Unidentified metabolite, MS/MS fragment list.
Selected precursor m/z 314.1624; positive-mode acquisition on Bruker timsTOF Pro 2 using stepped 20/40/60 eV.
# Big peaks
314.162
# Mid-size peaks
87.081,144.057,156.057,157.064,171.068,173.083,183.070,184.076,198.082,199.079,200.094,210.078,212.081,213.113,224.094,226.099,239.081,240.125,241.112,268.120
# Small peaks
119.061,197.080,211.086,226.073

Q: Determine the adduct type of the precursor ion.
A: [M+H]+
Q: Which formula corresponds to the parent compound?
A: C16H19N5O2
Q: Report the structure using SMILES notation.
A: CCOC(CC)C(=O)Nc1ccc(-n2ncc(C#N)c2N)cc1
